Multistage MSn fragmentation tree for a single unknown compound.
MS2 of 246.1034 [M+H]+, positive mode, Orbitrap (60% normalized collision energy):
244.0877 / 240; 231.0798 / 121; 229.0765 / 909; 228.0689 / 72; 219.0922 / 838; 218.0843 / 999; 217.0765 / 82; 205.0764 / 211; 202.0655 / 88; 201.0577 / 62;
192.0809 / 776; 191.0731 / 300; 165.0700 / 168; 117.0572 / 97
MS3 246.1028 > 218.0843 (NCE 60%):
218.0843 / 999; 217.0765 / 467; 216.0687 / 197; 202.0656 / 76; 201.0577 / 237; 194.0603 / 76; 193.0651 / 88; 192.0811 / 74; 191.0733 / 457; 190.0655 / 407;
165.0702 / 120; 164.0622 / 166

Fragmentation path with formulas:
C16H12N3+ -(CH2N)-> C15H10N2+
Formula: C16H11N3
Name: Paprotrain
Smiles: N#CC(=Cc1cccnc1)c1c[nH]c2ccccc12
